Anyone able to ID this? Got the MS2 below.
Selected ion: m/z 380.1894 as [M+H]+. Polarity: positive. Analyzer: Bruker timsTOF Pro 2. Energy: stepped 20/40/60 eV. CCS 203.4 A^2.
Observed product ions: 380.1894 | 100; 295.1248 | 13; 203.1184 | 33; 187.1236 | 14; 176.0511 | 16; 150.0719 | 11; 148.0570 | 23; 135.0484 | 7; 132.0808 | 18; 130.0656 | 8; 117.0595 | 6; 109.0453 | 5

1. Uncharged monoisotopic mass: 379.1808
2. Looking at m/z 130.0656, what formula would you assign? C9H8N+
3. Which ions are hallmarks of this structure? 109.0453 = fluorobenzyl
4. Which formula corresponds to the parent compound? C21H22FN5O
5. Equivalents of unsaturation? 13
6. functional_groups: amide; tertiary amine; benzene ring; aryl fluoride
7. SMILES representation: CCN1CCc2c(cccc2NC(=O)c2cn(-c3ccc(F)cc3C)nn2)C1
